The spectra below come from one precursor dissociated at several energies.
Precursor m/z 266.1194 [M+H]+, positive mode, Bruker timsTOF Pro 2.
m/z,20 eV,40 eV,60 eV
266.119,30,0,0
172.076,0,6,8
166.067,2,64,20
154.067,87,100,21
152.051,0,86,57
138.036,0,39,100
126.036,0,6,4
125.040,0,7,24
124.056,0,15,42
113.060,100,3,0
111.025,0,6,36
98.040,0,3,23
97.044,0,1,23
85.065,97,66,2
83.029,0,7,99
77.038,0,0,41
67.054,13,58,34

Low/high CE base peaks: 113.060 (C6H9O2+) / 138.036 (C7H5FNO+).
formula: C14H16FNO3
smiles: O=C(C1CCCOC1)N1CCOc2cccc(F)c21
